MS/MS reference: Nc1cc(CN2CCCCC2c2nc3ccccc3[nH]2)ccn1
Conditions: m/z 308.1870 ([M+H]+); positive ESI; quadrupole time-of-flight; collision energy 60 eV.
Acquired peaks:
# peak_mz,RelativeIntensity,annotation
80.050,100,C5H6N+
92.050,4,C6H6N+
107.061,62,C6H7N2+
119.061,9,C7H7N2+
131.061,6,C8H7N2+
132.069,9,C8H8N2+
145.076,7,C9H9N2+
190.135,13,C11H16N3+
